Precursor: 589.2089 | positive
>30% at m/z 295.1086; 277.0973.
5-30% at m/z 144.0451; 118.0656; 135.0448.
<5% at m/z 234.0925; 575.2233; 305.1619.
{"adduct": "[2M+H]+", "formula": "C17H14N2O3", "fragments": "295.1086 C17H15N2O3+; 277.0973 C17H13N2O2+; 144.0451 C9H6NO+; 135.0448 C8H7O2+; 118.0656 C8H8N+", "rdbe": "12", "smiles": "c1c[nH]c2ccc(C(=O)NCc3cccc(C(=O)O)c3)cc12", "name": "3-{[(1H-indol-5-yl)formamido]methyl}benzoic acid", "instrument": "Bruker timsTOF Pro 2", "collision_energy": "20/40/60 eV combined", "ccs": "227.9"}
